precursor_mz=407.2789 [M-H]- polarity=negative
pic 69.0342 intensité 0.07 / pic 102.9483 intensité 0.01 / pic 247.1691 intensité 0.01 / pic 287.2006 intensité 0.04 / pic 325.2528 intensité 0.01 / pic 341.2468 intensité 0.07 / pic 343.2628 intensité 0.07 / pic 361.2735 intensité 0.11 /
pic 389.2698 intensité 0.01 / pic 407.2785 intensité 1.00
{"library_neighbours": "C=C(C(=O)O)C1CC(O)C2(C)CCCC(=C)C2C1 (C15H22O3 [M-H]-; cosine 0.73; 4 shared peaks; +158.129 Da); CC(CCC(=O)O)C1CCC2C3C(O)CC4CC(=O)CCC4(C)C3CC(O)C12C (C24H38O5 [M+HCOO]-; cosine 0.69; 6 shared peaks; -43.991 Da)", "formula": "C24H40O5", "fragments": "361.2735 C23H37O3-; 343.2628 C23H35O2-; 341.2468 C23H33O2-", "neutral_losses": "CH2O2 (formic acid (or H2O + CO)) to 361.2735", "class": "Steroids and steroid derivatives / Bile acids, alcohols and derivatives", "np_class": "Terpenoids / Steroids", "smiles": "CC(CCC(=O)O)C1CCC2C3C(O)CC4CC(O)CCC4(C)C3CC(O)C12C", "reported_from": "Homo sapiens, Caenorhabditis elegans", "instrument": "Orbitrap ID-X", "collision_energy": "NCE 20/60 merged"}
